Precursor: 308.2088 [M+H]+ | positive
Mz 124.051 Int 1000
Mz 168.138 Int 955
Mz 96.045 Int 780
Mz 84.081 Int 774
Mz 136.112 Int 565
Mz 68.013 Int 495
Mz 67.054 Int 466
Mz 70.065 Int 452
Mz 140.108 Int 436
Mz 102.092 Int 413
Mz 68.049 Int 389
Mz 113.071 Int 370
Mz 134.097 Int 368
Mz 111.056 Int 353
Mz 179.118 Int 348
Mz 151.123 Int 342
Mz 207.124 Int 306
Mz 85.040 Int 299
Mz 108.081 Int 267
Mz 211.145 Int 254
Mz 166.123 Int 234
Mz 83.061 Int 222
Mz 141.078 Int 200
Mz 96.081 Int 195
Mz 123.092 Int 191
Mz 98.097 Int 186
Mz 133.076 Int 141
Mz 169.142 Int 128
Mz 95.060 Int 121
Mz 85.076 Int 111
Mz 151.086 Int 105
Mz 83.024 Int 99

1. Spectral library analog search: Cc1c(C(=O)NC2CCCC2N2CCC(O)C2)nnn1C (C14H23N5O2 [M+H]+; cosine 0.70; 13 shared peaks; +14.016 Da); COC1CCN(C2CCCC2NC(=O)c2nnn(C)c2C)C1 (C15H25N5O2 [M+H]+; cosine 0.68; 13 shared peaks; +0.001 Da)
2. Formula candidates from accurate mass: C12H26FN5O3 (-1.4 ppm), C15H25N5O2 (+2.3 ppm), C13H30N3O3P (-3.1 ppm), C15H33NOS2 (+3.8 ppm), C10H23F2N9 (-9.5 ppm); 9 CHNOPSFCl formulas within 10 ppm
3. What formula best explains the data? C15H25N5O2
4. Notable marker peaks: 70.065 = pyrrolinium (proline/pyrrolidine immonium)
5. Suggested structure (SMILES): CCn1nncc1C(=O)NC1CCCC1N1CCC(OC)C1
6. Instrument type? Bruker timsTOF Pro 2
7. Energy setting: 40 eV
8. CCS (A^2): 175.8
